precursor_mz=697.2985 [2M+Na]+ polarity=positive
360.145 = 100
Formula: C17H24ClN3O2
Rdbe: 7
Instrument: Bruker timsTOF Pro 2
Collision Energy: 20 eV
Ccs: 245.6
